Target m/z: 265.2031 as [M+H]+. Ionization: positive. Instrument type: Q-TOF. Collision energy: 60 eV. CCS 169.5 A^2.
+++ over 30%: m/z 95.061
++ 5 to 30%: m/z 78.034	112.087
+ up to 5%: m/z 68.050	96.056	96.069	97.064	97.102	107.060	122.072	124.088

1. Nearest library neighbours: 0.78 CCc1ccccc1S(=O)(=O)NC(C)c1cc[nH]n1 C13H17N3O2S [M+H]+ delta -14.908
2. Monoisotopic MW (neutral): 264.1950
3. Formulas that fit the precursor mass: C11H25FN4O2 (-1.3 ppm), C14H24N4O (+3.1 ppm), C7H21FN10 (+8.9 ppm), C11H28N4OS (-9.7 ppm); 7 CHNOPSFCl formulas within 10 ppm
4. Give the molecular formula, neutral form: C14H24N4O
5. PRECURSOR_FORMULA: C14H25N4O+
6. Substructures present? amide, secondary amine, pyrazole
7. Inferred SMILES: Cc1n[nH]c(C)c1NC(=O)CNC1CCCC1(C)C
